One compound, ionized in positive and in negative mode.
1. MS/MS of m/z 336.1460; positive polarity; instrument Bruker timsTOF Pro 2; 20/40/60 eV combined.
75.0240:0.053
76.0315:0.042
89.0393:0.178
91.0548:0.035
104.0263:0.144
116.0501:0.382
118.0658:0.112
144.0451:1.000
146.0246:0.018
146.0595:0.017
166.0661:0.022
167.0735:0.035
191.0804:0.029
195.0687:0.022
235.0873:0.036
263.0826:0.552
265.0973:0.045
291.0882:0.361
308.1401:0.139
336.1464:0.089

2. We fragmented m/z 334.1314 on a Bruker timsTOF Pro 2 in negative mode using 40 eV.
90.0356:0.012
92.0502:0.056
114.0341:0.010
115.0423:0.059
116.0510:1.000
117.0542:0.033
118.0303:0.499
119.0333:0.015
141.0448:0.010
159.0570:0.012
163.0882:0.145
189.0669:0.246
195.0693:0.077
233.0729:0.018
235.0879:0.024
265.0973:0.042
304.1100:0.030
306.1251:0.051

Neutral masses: 335.1387 from 336.1460 as [M+H]+; 335.1387 from 334.1314 as [M-H]-.
{"formula": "C18H17N5O2", "fragments": "from the [M-H]- precursor, 189.0669 C10H9N2O2-; 163.0882 C9H11N2O-; 118.0303 C7H4NO-; 116.0510 C8H6N-; 115.0423 C8H5N-", "smiles": "c1c(NC(=O)c2ccc(-n3ccnn3)cc2)cccc1C(=O)NCC"}
